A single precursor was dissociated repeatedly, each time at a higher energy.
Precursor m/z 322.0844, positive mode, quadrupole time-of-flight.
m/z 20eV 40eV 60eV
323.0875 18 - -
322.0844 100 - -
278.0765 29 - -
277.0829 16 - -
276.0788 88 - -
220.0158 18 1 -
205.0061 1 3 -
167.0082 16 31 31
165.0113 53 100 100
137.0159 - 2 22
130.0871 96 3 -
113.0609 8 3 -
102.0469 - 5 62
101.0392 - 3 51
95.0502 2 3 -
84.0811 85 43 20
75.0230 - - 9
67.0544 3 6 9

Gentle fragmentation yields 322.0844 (C16H17ClNO4+) as the main ion, while stronger fragmentation makes 165.0113 (C9H6ClO+) the main ion.
Question: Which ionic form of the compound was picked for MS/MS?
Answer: [M+H]+
Question: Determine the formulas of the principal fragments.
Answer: 276.0788 C15H15ClNO2+; 220.0158 C11H7ClNO2+; 165.0113 C9H6ClO+; 137.0159 C8H6Cl+; 130.0871 C6H12NO2+; 102.0469 C8H6+; 101.0392 C8H5+; 84.0811 C5H10N+
Question: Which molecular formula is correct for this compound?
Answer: C16H16ClNO4
Question: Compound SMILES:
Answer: c12cc(Cl)ccc1c(CC(=O)NC(CC1CC1)C(=O)O)co2
